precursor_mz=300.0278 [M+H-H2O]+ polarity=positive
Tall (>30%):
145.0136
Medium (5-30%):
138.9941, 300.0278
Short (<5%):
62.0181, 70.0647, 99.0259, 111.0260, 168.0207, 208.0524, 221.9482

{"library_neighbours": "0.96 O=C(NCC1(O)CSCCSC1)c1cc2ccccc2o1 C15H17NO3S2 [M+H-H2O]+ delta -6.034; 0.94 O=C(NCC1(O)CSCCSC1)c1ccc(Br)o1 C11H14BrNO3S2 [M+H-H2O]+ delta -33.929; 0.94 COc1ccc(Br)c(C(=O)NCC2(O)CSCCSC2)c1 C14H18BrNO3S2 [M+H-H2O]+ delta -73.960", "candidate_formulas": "C13H16ClNO2S2 (0.0 ppm), C8H9Cl2N9O (+1.2 ppm), C9H9FN5O5P (-4.6 ppm); 40 CHNOPSFCl formulas within 5 ppm", "formula": "C13H16ClNO2S2", "fragments": "145.0136 C6H9S2+; 138.9941 C7H4ClO+", "groups": "amide; alcohol; thioether; benzene ring; aryl chloride", "smiles": "O=C(NCC1(O)CSCCSC1)c1cccc(Cl)c1", "instrument": "Orbitrap ID-X", "collision_energy": "20% (normalized)"}
